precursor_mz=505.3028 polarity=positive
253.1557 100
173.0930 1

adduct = [2M+H]+
formula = C13H20N2O3
precursor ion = C26H41N4O6+
fragments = 253.1557 C13H21N2O3+
smiles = O=C1CC(C(=O)N2CCOCC2C2CCC2)CN1
instrument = Bruker timsTOF Pro 2
collision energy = 20 eV
ccs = 220.7
